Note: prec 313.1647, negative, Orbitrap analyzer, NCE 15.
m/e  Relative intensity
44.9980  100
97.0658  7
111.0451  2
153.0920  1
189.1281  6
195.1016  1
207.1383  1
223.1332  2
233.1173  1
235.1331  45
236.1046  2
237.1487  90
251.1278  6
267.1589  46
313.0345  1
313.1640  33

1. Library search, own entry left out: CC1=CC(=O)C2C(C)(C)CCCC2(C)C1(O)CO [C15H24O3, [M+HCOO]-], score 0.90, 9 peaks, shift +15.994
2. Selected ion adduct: [M+HCOO]-
3. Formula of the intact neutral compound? C15H24O4
4. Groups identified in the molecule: ketone; alcohol
5. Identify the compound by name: Ustusol a
6. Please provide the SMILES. CC1(C)C(O)CCC2(C)C1C(=O)C=C(C)C2(O)CO
7. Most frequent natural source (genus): Aspergillus
